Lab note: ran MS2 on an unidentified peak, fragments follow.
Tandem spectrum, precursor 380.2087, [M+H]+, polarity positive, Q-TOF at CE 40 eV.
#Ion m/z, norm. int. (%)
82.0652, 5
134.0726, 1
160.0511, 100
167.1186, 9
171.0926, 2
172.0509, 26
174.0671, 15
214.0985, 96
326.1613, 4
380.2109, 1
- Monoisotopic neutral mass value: 379.2008
- PRECURSOR_FORMULA: C21H26N5O2+
- Annotate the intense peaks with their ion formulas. 326.1613 C17H20N5O2+, 214.0985 C12H12N3O+, 174.0671 C9H8N3O+, 172.0509 C9H6N3O+, 167.1186 C9H15N2O+, 160.0511 C8H6N3O+, 82.0652 C5H8N+
- Looking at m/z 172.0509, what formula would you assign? C9H6N3O+
- Anyone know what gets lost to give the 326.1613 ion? C4H6
- Candidate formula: C21H25N5O2
- In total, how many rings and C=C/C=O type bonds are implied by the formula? 12
- Functional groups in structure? amide, secondary amine, benzene ring, piperidine, imidazole
- Canonical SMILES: O=C(Nc1nc2ccccc2n1CC1CC1)c1cc(CC2CCNCC2)on1
- What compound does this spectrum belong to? N-[1-(cyclopropylmethyl)-1H-1,3-benzodiazol-2-yl]-5-[(piperidin-4-yl)methyl]-1,2-oxazole-3-carboxamide
